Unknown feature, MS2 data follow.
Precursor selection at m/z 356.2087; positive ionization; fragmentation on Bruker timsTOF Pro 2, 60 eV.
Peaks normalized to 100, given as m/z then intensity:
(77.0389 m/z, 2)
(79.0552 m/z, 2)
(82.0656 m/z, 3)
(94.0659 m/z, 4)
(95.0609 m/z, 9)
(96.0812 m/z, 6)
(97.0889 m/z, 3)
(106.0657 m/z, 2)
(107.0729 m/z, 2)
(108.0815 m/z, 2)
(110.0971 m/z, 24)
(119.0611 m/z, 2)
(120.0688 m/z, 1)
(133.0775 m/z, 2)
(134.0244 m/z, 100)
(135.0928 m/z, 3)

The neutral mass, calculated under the [M+H]+ assumption, is 356.2087 - 1.0073 = 355.2014 Da.
34 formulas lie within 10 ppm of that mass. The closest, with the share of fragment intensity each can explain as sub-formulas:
C16H26FN5O3 -1.5 ppm, 98%
C19H25N5O2 +1.7 ppm, 98%
C17H30N3O3P -3.0 ppm, 99%
C16H29N5O2S -7.8 ppm, 98%
C19H30FNO2S +9.3 ppm, 89%
Coverage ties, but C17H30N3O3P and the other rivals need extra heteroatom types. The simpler C19H25N5O2 is right (+1.7 ppm; RDBE 10).
Identify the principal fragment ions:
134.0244 C7H4NO2+, loss of C12H22N4
110.0971 C7H12N+, loss of C12H14N4O2
96.0812 C6H10N+, loss of C13H16N4O2
95.0609 C5H7N2+, loss of C14H19N3O2
94.0659 C6H8N+, loss of C13H18N4O2
Substructures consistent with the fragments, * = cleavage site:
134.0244 *C(=O)c1cc(C#N)oc1C
110.0971 *CC1CCCN(C)C1*
96.0812 *C1CCCN(C)C1*
95.0609 *C(*)c1ccnn1C
What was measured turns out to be c1cc(C2C(CN(C)C(=O)c3cc(C#N)oc3C)CCCN2C)n(C)n1, i.e. C19H25N5O2.
